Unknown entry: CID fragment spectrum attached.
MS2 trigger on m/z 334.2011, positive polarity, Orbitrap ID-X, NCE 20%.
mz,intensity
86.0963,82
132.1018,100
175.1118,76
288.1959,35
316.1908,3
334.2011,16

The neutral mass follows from [M+H]+ as 334.2011 - 1.0073 = 333.1938 Da.
Filtering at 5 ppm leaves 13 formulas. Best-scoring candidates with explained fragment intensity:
C19H27NO4 -0.6 ppm, 100%
C9H25F2N7O4 +0.6 ppm, 74%
C14H28ClN5O2 +2.0 ppm, 61%
C12H27N7O2S -2.6 ppm, 74%
Most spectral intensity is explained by C19H27NO4; it sits at -0.6 ppm with RDBE 7.
Assign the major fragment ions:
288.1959 C18H26NO2+, loss of formic acid (or H2O + CO) (CH2O2)
175.1118 C12H15O+, loss of C7H13NO3
132.1018 C6H14NO2+, loss of C13H14O2
86.0963 C5H12N+, loss of C14H16O4; leucine/isoleucine immonium
Give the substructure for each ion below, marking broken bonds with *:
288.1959 *C(NC(=O)Cc1ccc2c(c1)CCC(C)(C)O2)C(C)CC
175.1118 *Cc1ccc2c(c1)CCC(C)(C)O2
132.1018 *NC(C(=O)O)C(C)CC
86.0963 *NC(*)C(C)CC
Answer: C19H27NO4, CCC(C)C(NC(=O)Cc1ccc2c(c1)CCC(C)(C)O2)C(=O)O
Class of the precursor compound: Carboxylic acids and derivatives
